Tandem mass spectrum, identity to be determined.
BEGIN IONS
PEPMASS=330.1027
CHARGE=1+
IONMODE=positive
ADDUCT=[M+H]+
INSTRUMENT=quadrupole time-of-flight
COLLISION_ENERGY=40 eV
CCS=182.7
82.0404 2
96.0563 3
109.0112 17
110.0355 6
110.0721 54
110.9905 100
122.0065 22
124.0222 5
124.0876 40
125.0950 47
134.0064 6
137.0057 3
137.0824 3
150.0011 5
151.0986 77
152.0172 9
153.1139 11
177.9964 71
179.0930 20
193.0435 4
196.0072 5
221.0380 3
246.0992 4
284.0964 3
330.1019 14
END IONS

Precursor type [M+H]+; M(neutral) = 330.1027 - 1.0073 = 329.0954 Da.
Elemental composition C15H15N5O2S (+2.4 ppm, RDBE 11), picked from 65 formulas within 10 ppm.
Can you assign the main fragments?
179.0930 C8H11N4O+, loss of C7H5NOS
177.9964 C8H4NO2S+, loss of C7H12N4
153.1139 C7H13N4+, loss of C8H3NO2S
152.0172 C7H6NOS+, loss of C8H10N4O
151.0986 C7H11N4+, loss of C8H5NO2S
134.0064 C7H4NS+, loss of C8H12N4O2
124.0876 C6H10N3+, loss of C9H6N2O2S
122.0065 C6H4NS+, loss of C9H12N4O2
110.0721 C5H8N3+, loss of C10H8N2O2S
Verdict: CCc1nnc2n1CCN(C(=O)c1cc(-c3cccs3)on1)C2 (formula C15H15N5O2S).
